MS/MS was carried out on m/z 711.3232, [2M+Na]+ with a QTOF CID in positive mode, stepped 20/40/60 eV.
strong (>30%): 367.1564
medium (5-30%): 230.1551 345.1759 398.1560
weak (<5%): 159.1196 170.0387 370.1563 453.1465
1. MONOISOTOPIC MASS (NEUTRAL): 344.1671
2. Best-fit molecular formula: C18H24N4OS
3. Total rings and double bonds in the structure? 9
4. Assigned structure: Cc1cc(C)cc(C2CCCN2C(=O)CCSc2nnc(C)[nH]2)c1
